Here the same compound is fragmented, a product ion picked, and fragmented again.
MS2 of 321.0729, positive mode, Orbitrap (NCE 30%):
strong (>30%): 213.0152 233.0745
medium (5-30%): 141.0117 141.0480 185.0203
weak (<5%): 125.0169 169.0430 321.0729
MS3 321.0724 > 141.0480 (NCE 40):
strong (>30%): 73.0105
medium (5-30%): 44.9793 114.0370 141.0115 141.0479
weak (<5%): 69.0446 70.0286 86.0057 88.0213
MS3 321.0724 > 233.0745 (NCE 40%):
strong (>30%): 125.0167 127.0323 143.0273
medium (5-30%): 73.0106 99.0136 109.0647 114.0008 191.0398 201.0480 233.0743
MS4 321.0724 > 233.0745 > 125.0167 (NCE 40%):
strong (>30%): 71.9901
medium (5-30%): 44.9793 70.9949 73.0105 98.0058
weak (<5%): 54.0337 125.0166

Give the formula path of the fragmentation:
C15H17N2O2S2+ -(C9H8O2S)-> C6H9N2S+
C15H17N2O2S2+ -(C3H4OS)-> C12H13N2OS+ -(C7H8O)-> C5H5N2S+
Question: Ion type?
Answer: [M+H]+
Question: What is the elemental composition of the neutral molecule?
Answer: C15H16N2O2S2
Question: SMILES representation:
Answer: c1(C)cnc(N2C(=O)C(C)SC2c2ccccc2OC)s1
